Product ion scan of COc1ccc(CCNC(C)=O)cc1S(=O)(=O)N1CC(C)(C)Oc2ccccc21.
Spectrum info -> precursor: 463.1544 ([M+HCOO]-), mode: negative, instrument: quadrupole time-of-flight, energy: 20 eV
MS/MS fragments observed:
      m/z intensità assegnazione
-----------------------------
 256.0667       100 C11H14NO4S-
 463.1556        86
 403.1340        34 C20H23N2O5S-
 417.1503        27 C21H25N2O5S-
 387.0626        12
 387.0502        12
Ion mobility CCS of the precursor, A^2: 201.9
